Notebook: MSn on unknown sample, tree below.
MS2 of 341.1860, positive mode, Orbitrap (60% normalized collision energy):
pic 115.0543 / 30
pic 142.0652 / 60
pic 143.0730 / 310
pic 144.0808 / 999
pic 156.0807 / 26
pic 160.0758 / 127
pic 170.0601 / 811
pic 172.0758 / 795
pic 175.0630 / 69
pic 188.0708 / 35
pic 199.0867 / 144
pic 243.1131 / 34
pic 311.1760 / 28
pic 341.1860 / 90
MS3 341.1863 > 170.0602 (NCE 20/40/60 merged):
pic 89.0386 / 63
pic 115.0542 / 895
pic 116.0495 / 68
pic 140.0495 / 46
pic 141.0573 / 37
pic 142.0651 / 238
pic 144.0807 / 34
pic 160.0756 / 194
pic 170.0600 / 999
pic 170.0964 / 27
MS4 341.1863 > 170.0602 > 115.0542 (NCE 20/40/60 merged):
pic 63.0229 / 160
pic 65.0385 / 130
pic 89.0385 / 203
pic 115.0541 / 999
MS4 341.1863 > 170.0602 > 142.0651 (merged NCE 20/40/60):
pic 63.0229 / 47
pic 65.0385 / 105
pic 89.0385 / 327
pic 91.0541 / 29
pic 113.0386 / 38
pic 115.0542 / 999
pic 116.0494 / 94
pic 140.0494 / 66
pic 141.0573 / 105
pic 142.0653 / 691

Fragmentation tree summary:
C20H25N2O3+ -(C9H17NO2)-> C11H8NO+ -(C2HNO)-> C9H7+
C20H25N2O3+ -(C9H17NO2)-> C11H8NO+ -(CO)-> C10H8N+
ADDUCT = [M+H]+
FORMULA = C20H24N2O3
SMILES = Cc1ccc2cc(C(=O)N3CC(C)OC4(CCOCC4)C3)ccc2n1
